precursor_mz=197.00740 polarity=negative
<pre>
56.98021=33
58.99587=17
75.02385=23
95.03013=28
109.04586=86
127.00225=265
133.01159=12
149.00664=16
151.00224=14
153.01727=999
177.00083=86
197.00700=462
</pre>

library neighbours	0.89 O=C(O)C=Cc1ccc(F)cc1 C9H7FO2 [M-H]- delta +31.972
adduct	[M-H]-
formula	C9H7FO2S
precursor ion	C9H6FO2S-
smiles	O=C(O)C1Cc2c(F)cccc2S1
name	4-fluoro-2,3-dihydro-1-benzothiophene-2-carboxylic acid
instrument	Orbitrap ID-X
collision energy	NCE 15/20/60 merged
